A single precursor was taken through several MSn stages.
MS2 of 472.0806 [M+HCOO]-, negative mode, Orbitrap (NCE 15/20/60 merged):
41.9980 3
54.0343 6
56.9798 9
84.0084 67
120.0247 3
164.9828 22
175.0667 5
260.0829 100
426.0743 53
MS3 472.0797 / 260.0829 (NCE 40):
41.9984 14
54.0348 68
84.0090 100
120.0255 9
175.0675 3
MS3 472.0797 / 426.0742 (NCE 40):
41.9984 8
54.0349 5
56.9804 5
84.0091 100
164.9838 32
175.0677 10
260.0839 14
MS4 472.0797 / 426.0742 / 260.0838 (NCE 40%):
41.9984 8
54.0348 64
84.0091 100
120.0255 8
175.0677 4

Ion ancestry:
C22H19FN3O4S2-, minus CH2O2 gives C21H17FN3O2S2-, minus C8H6S2 gives C13H11FN3O2-
1. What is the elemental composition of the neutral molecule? C21H18FN3O2S2
2. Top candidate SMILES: Cn1nc(-c2ccc(F)cc2)cc1C(=O)NCC(O)c1ccc(-c2cccs2)s1
